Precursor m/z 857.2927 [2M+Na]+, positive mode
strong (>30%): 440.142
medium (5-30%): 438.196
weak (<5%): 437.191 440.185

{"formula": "C24H23N3O2S", "instrument": "Bruker timsTOF Pro 2", "collision_energy": "60 eV", "ccs": "283.8"}
